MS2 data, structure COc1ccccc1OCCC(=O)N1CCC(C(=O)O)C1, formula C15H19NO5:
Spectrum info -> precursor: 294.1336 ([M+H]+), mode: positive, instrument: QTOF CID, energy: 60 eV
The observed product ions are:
x=122.0369 y=999
x=121.0288 y=654
x=98.0609 y=633
x=70.0665 y=515
x=96.0452 y=315
x=142.0866 y=286
x=82.0298 y=231
x=96.0817 y=181
x=78.0346 y=171
x=77.0396 y=143
x=142.0508 y=108
x=69.0348 y=85
x=87.0458 y=84
x=124.0398 y=77
x=68.0509 y=72
x=114.0558 y=67
CCS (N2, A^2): 167.4
